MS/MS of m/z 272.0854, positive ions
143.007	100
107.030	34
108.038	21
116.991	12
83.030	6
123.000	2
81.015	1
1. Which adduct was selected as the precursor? [M+H]+
2. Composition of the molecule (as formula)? C13H15ClFNO2
3. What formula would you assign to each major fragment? 143.007 C7H5ClF+; 108.038 C7H5F+; 107.030 C7H4F+
4. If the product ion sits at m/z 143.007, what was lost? C6H11NO2
5. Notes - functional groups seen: carboxylic acid, tertiary amine, benzene ring, piperidine, aryl fluoride, aryl chloride
6. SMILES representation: O=C(O)C1CCCCN1Cc1ccc(Cl)cc1F
7. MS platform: Bruker timsTOF Pro 2
8. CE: 60 eV
9. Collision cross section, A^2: 157.9
